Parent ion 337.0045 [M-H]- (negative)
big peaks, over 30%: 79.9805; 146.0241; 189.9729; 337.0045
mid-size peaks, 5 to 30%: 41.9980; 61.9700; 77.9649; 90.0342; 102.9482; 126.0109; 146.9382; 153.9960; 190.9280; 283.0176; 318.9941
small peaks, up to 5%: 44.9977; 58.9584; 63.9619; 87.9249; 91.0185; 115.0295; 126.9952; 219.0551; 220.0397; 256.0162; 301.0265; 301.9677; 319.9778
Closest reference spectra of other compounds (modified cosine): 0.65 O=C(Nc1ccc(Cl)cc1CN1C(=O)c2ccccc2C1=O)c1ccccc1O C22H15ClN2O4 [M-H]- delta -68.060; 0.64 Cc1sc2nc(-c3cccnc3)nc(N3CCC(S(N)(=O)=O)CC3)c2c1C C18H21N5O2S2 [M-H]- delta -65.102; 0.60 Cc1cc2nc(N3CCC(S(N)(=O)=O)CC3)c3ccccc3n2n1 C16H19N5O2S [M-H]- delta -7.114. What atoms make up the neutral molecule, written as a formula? C14H11ClN2O4S. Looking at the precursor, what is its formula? C14H10ClN2O4S-. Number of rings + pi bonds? 10. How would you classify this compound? Isoindoles and derivatives / Isoindolines. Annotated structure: NS(=O)(=O)c1cc(C2(O)NC(=O)c3ccccc32)ccc1Cl. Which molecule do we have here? chlorthalidone. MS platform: Orbitrap ID-X. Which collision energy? merged NCE 20/30/60.
